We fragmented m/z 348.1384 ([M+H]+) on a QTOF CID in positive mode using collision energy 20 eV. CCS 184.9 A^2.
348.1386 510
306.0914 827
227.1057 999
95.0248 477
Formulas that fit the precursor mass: C17H21N3O3S (+2.2 ppm), C9H25N5O5S2 (+4.1 ppm), C17H21F4NS (-5.6 ppm), C12H25ClF2N3O2P (-8.6 ppm); 72 CHNOPSFCl formulas within 10 ppm. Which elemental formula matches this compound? C17H21N3O3S. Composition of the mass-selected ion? C17H22N3O3S+. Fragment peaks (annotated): 306.0914 C14H16N3O3S+; 95.0248 C4H3N2O+. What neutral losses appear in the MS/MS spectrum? C3H6 (propene) to 306.0914. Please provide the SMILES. CC(C)n1nccc1C(=O)N1CCCc2cc(S(C)(=O)=O)ccc21.
